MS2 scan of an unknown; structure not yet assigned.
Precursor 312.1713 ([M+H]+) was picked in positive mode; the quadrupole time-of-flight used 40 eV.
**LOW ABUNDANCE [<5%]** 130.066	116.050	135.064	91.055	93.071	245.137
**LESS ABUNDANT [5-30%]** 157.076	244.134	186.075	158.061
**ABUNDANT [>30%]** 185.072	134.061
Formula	C18H21N3O2
Smiles	O=C(c1ccccc1Cn1cccn1)N1C2CCC1C(CO)C2
